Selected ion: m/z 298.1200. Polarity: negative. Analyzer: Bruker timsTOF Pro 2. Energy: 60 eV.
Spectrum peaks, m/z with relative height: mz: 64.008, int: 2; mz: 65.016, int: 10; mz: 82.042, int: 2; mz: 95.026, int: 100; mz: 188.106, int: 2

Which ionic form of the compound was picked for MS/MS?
[M-H]-
Mass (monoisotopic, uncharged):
299.1270
Peak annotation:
95.026 C4H3N2O-; 65.016 C3HN2-
Fragment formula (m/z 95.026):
C4H3N2O-
Assign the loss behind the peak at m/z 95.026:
C12H13NO2
So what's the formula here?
C16H17N3O3
Compound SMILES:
CC1(c2ccccc2)CC(C(=O)Nc2cc(C(=O)O)[nH]n2)C1
